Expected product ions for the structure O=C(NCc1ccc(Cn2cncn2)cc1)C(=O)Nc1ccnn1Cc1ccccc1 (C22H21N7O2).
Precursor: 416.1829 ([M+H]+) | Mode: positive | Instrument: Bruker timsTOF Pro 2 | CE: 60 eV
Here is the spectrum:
65.0393   33; 84.0563   30 <C3H6N3+>; 91.0548   999 <C7H7+>; 93.0700   48 <C7H9+>; 110.0353   86 <C4H4N3O+>; 119.0732   61 <C8H9N+>; 120.0814   77 <C8H10N+>; 178.0783   29
Collision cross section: 186.4
